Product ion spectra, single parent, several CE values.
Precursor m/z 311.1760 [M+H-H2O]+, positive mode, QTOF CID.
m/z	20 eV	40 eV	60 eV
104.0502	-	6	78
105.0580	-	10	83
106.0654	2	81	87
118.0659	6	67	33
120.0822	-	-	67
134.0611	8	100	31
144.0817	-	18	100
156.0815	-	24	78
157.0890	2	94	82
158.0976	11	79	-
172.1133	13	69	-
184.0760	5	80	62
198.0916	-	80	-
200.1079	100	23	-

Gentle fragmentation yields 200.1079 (C13H14NO+) as the main ion, while stronger fragmentation makes 144.0817 (C10H10N+) the main ion.
{"fragments": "200.1079 C13H14NO+, 198.0916 C13H12NO+, 184.0760 C12H10NO+, 172.1133 C12H14N+, 158.0976 C11H12N+, 157.0890 C11H11N+, 156.0815 C11H10N+, 144.0817 C10H10N+", "formula": "C19H24N2O3", "smiles": "Cc1cc(C(=O)NC2CCCC2)ccc1NCc1ccc(CO)o1"}
